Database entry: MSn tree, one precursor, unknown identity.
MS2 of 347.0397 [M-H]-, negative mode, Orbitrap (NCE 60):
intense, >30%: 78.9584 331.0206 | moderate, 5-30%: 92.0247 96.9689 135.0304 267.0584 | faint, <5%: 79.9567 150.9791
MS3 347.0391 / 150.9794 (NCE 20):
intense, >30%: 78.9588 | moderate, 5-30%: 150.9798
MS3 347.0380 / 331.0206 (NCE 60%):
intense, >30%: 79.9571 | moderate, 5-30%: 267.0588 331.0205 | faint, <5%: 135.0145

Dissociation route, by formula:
C10H12N4O8P-, minus C7H8N4O3 gives C3H4O5P-
C10H12N4O8P-, minus H2N gives C10H10N3O8P-
formula	C10H13N4O8P
name	IMP
smiles	O=c1nc[nH]c2c1ncn2C1OC(COP(=O)(O)O)C(O)C1O
